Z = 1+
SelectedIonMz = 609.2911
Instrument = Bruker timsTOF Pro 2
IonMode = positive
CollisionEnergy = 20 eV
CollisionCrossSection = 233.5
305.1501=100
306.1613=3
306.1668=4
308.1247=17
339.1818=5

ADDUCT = [2M+H]+
NEUTRAL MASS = 304.1423
FORMULA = C16H20N2O4
PRECURSOR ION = C32H41N4O8+
